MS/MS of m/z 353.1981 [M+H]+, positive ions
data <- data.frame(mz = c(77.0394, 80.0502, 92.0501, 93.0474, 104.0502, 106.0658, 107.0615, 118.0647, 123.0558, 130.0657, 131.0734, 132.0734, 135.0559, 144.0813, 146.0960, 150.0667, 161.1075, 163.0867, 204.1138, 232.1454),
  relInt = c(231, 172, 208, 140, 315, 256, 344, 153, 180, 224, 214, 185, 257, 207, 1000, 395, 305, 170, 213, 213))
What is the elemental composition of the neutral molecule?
C20H24N4O2
Main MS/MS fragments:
150.0667 C7H8N3O+; 146.0960 C10H12N+; 107.0615 C6H7N2+
What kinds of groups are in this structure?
lactam; tertiary amine; benzene ring; pyrimidine
Propose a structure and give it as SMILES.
c1(=O)c2c(ncn1CC)CN(C1CCCN(c3ccccc3)C1=O)CC2
Instrument:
Bruker timsTOF Pro 2
Energy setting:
60 eV
Collision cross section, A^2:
190.3
